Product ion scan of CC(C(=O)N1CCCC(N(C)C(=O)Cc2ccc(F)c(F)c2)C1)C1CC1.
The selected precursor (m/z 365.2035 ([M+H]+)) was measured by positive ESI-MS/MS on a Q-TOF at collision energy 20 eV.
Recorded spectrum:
(84.0818 33) [C5H10N+]|(97.0656 51) [C6H9O+]|(141.1028 22) [C7H13N2O+]|(180.1391 67)|(211.1813 232) [C12H23N2O+]|(269.1467 375) [C14H19F2N2O+]|(295.1260 513) [C15H17F2N2O2+]|(365.2041 999) [C20H27F2N2O2+]
CCS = 186.5
